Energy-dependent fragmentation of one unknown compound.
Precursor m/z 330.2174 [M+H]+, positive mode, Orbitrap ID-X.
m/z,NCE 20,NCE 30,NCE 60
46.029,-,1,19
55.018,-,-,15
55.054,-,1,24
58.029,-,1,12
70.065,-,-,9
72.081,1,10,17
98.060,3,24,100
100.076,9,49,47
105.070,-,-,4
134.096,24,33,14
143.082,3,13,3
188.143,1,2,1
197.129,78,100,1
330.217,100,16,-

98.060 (C5H8NO+) becomes the base peak at high energy, while 330.217 (C19H28N3O2+) holds that role at low energy.
Question: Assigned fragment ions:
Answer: 197.129 C10H17N2O2+; 143.082 C6H11N2O2+; 134.096 C9H12N+; 100.076 C5H10NO+; 98.060 C5H8NO+; 72.081 C4H10N+; 58.029 C2H4NO+; 55.054 C4H7+
Question: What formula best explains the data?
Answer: C19H27N3O2
Question: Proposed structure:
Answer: C1Cc2ccccc2CN1C(CC)CNC(=O)C1CCCC(=O)N1
